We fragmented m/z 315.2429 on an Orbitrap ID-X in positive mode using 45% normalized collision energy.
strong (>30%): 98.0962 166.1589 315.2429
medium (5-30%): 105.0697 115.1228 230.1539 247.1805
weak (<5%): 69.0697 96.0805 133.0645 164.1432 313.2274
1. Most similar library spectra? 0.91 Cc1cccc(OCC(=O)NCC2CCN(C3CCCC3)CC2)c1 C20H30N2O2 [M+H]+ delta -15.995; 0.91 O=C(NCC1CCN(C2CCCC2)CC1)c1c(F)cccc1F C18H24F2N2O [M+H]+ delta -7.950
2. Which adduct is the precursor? [M+H]+
3. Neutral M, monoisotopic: 314.2358
4. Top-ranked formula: C20H30N2O
5. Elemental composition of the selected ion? C20H31N2O+
6. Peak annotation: 247.1805 C15H23N2O+; 230.1539 C15H20NO+; 166.1589 C11H20N+; 133.0645 C9H9O+; 115.1228 C6H15N2+; 105.0697 C8H9+; 98.0962 C6H12N+; 69.0697 C5H9+
7. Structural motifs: amide; tertiary amine; benzene ring; piperidine
8. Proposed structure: O=C(CCc1ccccc1)NCC1CCN(C2CCCC2)CC1
